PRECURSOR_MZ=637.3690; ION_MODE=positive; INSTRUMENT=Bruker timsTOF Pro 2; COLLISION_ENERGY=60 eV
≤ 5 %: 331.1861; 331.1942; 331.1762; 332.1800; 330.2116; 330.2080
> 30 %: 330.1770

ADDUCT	[2M+Na]+
NEUTRAL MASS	307.1896
FORMULA	C16H25N3O3
PRECURSOR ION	C32H50N6NaO6+
